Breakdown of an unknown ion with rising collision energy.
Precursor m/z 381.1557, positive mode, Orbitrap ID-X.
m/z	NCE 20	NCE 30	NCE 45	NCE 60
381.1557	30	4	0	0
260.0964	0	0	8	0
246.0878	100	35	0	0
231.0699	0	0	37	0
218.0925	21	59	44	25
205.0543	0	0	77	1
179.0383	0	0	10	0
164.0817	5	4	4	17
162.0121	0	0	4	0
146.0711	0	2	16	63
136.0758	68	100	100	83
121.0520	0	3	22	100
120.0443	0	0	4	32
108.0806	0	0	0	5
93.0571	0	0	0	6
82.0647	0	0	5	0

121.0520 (C7H7NO+) becomes the base peak at high energy, while 246.0878 (C12H12N3O3+) holds that role at low energy.
{"adduct": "[M+H]+", "fragments": "246.0878 C12H12N3O3+; 218.0925 C11H12N3O2+; 164.0817 C8H10N3O+; 146.0711 C8H8N3+; 136.0758 C8H10NO+; 121.0520 C7H7NO+; 120.0443 C7H6NO+", "formula": "C20H20N4O4", "smiles": "COc1ccccc1N1CC(C(=O)N2CCC(=O)Nc3ccncc32)CC1=O", "name": "1-(2-methoxyphenyl)-4-{2-oxo-1H,2H,3H,4H,5H-pyrido[3,4-b][1,4]diazepine-5-carbonyl}pyrrolidin-2-one"}
